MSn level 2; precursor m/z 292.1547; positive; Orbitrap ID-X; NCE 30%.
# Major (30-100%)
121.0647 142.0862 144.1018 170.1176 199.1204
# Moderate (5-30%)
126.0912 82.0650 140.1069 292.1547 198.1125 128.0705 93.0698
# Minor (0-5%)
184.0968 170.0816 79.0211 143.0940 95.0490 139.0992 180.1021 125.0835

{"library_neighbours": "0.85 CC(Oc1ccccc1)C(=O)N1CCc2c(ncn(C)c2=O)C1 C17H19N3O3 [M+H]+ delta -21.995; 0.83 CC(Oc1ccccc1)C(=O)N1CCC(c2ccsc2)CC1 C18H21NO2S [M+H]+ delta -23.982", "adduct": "[M+H]+", "formula": "C16H21NO4", "fragments": "144.1018 C7H14NO2+, 142.0862 C7H12NO2+, 121.0647 C8H9O+", "smiles": "c1ccc(OC(C)C(=O)N2CCC(CC(=O)O)CC2)cc1"}
